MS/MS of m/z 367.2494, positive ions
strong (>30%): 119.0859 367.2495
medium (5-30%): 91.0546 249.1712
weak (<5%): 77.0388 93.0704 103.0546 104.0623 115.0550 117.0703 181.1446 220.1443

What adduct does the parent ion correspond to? [M+H]+. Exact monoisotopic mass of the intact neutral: 366.2420. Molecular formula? C22H30N4O. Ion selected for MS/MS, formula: C22H31N4O+. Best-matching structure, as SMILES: Cc1ccc(CN2CC(CNC(=O)C3CC3)C(c3cncn3C)C2)c(C)c1. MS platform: Bruker timsTOF Pro 2. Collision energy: stepped 20/40/60 eV. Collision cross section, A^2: 192.6.
